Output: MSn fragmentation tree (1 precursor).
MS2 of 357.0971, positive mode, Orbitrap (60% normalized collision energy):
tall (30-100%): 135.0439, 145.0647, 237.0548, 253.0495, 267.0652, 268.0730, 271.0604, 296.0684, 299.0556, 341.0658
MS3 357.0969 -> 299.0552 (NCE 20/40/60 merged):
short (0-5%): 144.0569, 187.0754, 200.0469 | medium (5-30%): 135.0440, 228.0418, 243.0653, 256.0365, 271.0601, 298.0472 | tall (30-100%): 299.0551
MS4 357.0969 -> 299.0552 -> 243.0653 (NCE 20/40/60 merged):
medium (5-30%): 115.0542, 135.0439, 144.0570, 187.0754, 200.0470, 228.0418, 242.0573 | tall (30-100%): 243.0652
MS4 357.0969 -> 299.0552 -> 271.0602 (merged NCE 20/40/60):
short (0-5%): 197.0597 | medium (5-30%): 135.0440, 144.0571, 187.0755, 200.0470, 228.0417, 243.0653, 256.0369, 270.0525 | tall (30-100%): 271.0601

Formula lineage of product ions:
C19H17O7+ -(C3H6O)-> C16H11O6+ -(C2O2)-> C14H11O4+
C19H17O7+ -(C3H6O)-> C16H11O6+ -(CO)-> C15H11O5+
- What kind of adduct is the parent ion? [M+H]+
- Give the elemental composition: C19H16O7
- What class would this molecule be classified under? Flavonoids / O-methylated flavonoids
- Molecular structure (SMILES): COc1ccc(-c2oc3cc4c(c(OC)c3c(=O)c2OC)OCO4)cc1
